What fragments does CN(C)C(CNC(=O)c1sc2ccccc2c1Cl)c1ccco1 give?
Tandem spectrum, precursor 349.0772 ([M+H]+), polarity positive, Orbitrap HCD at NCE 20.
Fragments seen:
{136.039, 7},{194.966, 54},{235.993, 2},{304.020, 100}
